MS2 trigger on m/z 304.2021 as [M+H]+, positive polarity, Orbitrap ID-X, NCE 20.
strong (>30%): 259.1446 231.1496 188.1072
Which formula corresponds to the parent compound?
C17H25N3O2
Structural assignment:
CC(NC(=O)N1CCCC1Cc1ccccc1)C(=O)N(C)C
